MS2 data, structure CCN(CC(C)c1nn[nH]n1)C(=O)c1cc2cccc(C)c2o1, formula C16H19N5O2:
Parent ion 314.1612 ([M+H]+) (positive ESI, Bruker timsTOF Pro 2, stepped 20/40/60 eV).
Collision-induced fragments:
77.039 83 C6H5+; 86.097 30 C5H12N+; 103.055 414 C8H7+; 154.098 26; 159.045 999 C10H7O2+; 182.104 22 C7H12N5O+; 241.098 28; 244.134 41 C15H18NO2+; 257.142 27; 269.129 279; 314.162 146 C16H20N5O2+
CCS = 174.5
